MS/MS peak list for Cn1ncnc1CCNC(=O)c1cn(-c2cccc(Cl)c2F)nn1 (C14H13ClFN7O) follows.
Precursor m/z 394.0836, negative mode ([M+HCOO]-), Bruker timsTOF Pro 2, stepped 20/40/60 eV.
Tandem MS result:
strong (>30%): 348.079
medium (5-30%): 320.072 290.065 239.012 209.998 209.032 191.000 182.989 182.009 168.005
weak (<5%): 189.992
